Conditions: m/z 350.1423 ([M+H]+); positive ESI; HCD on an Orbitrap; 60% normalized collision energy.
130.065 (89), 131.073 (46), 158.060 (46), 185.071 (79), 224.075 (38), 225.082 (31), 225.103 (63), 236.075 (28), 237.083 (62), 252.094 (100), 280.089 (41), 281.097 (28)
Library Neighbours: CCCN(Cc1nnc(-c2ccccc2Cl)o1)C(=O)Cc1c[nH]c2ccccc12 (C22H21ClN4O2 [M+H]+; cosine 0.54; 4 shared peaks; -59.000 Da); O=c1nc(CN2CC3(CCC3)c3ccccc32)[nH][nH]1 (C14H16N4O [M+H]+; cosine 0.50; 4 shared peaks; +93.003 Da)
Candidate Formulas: C10H25ClFN5O3S (-0.1 ppm), C9H25FN5O4PS (+0.4 ppm), C21H20ClN3 (+1.3 ppm), C19H16FN5O (+3.3 ppm); 32 CHNOPSFCl formulas within 5 ppm
Formula: C19H16FN5O
Fragments: 280.089 C16H11FN3O+; 252.094 C15H11FN3+; 158.060 C10H8NO+; 130.065 C9H8N+
Rdbe: 14
Name: CFMTI
Smiles: Cc1c(-c2ccc3c(c2)CN(C2CC2)C3=O)nnn1-c1cccnc1F
